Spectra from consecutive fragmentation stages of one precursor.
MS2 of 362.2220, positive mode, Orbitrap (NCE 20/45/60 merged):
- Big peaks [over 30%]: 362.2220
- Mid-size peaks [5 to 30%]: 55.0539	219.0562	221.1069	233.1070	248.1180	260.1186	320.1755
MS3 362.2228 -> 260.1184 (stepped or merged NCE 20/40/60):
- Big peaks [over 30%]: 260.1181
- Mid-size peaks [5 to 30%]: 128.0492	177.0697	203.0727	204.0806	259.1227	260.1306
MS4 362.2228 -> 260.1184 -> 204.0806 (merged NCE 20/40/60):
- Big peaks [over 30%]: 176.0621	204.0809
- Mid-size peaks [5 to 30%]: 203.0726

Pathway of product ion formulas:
C23H28N3O+ -(C6H14O)-> C17H14N3+ -(C2H4N2)-> C15H10N+
1. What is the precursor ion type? [M+H]+
2. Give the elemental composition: C23H27N3O
3. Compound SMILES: CC(C)N(CCCCO)c1cnc(-c2ccccc2)c(-c2ccccc2)n1
